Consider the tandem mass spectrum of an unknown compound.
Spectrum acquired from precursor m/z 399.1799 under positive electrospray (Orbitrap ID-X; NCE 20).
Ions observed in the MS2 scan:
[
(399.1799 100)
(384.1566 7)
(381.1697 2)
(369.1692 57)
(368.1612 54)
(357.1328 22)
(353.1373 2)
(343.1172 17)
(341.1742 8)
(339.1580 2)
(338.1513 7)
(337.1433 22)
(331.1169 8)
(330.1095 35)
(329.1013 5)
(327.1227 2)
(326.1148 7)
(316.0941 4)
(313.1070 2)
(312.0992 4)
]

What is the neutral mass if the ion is [M+H-H2O]+? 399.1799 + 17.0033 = 416.1832 Da.
Candidates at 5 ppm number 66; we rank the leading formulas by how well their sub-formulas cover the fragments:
C21H30F2O4S -0.2 ppm, 100%
C23H28O7 -0.8 ppm, 100%
C15H32N2O9S +0.8 ppm, 100%
Tied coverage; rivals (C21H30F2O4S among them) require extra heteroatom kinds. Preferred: C23H28O7, -0.8 ppm, RDBE 10.
Peak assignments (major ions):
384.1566 C22H24O6+, loss of a methyl radical (CH3)
369.1692 C22H25O5+, loss of formaldehyde (CH2O)
368.1612 C22H24O5+, loss of CH3O
357.1328 C20H21O6+, loss of C3H6
343.1172 C19H19O6+, loss of C4H8
341.1742 C21H25O4+, loss of C2H2O2
337.1433 C21H21O4+, loss of C2H6O2
331.1169 C18H19O6+, loss of C5H8
330.1095 C18H18O6+, loss of C5H9
Substructures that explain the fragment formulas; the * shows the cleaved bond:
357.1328 *c1cc(OC)c(OC)c(OC)c1-c1c(CC(*)C)cc2c(c1OC)OCO2
331.1169 *Cc1cc2c(c(OC)c1-c1c(*)cc(OC)c(OC)c1OC)OCO2
330.1095 *Cc1cc2c(c(OC)c1-c1c(*)cc(OC)c(OC)c1OC)OCO2
So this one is Gomisin O, C23H28O7, with SMILES COc1cc2c(c(OC)c1OC)-c1c(cc3c(c1OC)OCO3)CC(C)C(C)C2O.
Metabolite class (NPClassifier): Shikimates and Phenylpropanoids > Lignans > Dibenzocyclooctadienes lignans
Dominant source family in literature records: Schisandraceae
